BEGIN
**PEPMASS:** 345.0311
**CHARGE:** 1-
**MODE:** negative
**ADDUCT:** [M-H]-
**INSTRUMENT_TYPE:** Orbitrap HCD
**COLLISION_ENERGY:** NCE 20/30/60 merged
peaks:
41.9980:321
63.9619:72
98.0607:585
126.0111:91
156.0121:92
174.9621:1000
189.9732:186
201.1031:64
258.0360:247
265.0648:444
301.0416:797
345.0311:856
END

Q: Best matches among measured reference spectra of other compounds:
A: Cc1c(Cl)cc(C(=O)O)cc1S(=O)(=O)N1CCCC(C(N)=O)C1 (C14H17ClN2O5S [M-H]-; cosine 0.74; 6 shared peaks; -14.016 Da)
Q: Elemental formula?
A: C13H15ClN2O5S
Q: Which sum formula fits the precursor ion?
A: C13H14ClN2O5S-
Q: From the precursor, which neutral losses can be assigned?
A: CO2 (carbon dioxide) to 301.0416
Q: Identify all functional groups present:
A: carboxylic acid, amide, sulfonamide, benzene ring, piperidine, aryl chloride
Q: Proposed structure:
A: c1(C(=O)O)ccc(S(=O)(=O)N2CCCC(C(N)=O)C2)c(Cl)c1
